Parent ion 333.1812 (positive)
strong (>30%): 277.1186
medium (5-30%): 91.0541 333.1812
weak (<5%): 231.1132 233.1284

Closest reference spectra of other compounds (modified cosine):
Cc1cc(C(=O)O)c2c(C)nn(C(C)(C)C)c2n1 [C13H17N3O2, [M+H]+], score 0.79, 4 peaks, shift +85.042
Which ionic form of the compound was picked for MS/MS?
[M+H]+
Formula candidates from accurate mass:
C18H24N2O4 (+1.0 ppm), C19H20N6 (-3.1 ppm), C14H28F3O3P (+3.3 ppm), C13H25ClN6O2 (+3.5 ppm), C21H23F3 (-3.8 ppm); 18 CHNOPSFCl formulas within 5 ppm
Molecular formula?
C18H24N2O4
Q: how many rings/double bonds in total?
8
Suggested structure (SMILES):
CC(C)(C)OC(=O)N1CC2CC1C(C(=O)O)N2Cc1ccccc1
Which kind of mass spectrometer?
Orbitrap ID-X
Energy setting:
NCE 20%
